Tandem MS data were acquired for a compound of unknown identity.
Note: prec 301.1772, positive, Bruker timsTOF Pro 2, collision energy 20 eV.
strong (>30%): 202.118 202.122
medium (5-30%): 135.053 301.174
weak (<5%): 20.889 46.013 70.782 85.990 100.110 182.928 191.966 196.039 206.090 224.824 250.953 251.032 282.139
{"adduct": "[M+H]+", "neutral_mass": "300.1699", "precursor_ion": "C15H21N6O+", "fragments": "202.122 C13H16NO+, 135.053 C7H7N2O+, 100.110 C6H14N+", "formula": "C15H20N6O", "rdbe": "9", "groups": "amide, aniline nitrogen, benzene ring", "smiles": "O=C(NCc1nnn[nH]1)c1ccc(N2CCCCCC2)cc1"}
